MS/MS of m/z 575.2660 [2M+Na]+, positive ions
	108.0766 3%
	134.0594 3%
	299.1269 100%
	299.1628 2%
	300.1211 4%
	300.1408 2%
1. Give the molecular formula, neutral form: C14H17FN4O
2. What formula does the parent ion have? C28H34F2N8NaO2+
3. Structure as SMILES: CN(C)C1(C(=O)Nc2nc3cc(F)ccc3n2C)CC1
4. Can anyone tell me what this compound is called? 1-(dimethylamino)-N-(5-fluoro-1-methyl-1H-1,3-benzodiazol-2-yl)cyclopropane-1-carboxamide
5. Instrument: Bruker timsTOF Pro 2
6. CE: 40 eV
7. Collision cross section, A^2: 229.6
